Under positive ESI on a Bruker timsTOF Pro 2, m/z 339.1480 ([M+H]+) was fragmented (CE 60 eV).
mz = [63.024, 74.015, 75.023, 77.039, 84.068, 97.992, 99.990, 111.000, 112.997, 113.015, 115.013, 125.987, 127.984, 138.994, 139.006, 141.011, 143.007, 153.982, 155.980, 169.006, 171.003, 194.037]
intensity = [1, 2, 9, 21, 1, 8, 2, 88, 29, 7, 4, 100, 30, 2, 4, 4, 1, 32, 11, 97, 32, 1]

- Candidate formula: C17H23ClN2O3
- Report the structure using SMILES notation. c1c(Cl)ccc(OC)c1C(=O)N1CCN(CC2CCCO2)CC1
- What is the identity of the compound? 1-(5-chloro-2-methoxybenzoyl)-4-[(oxolan-2-yl)methyl]piperazine
